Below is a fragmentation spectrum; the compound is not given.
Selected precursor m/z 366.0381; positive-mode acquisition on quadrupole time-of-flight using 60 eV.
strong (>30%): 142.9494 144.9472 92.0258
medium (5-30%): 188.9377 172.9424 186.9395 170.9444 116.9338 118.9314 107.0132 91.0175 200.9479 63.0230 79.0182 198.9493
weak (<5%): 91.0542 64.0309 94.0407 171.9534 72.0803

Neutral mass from [M+H]+: 366.0381 - 1.0073 = 365.0308 Da.
Allowing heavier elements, C13H20BrNO4S fits at +3.2 ppm (RDBE 4).
Annotated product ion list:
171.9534 C6H5BrO+, loss of C7H16NO3S
170.9444 C6H4BrO+, loss of C7H17NO3S
142.9494 C5H4Br+, loss of C8H17NO4S
Suggested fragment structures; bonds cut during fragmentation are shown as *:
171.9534 *Oc1cc(*)ccc1Br
170.9444 *Oc1cc(*)ccc1Br
Structure: CCCOc1cc(S(=O)(=O)NC(CC)CO)ccc1Br (C13H20BrNO4S).
